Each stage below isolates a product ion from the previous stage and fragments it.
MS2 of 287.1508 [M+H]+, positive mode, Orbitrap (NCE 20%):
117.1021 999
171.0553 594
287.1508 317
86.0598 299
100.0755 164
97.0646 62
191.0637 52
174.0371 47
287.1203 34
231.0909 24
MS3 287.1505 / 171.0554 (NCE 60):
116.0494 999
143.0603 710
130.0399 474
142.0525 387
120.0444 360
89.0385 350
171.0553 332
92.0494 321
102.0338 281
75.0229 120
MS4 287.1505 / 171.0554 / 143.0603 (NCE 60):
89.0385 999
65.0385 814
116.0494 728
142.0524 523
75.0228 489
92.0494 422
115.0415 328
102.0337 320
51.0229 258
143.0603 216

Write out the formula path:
C15H19N4O2+, minus C5H12N2O gives C10H7N2O+, minus CO gives C9H7N2+
1. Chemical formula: C15H18N4O2
2. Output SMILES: CC(=O)NCCN(C)C(=O)c1ccccc1-c1ncc[nH]1
